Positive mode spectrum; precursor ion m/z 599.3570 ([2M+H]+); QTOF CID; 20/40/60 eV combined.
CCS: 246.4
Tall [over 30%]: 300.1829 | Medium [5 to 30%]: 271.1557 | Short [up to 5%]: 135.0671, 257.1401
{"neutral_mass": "299.1746", "formula": "C16H21N5O", "fragments": "300.1829 C16H22N5O+, 271.1557 C15H19N4O+, 257.1401 C14H17N4O+, 135.0671 C6H7N4+", "groups": "secondary amine; pyrrolidine; pyrimidine", "smiles": "Cc1ccnc(-c2noc(C3CNCC34CCCCC4)n2)n1"}
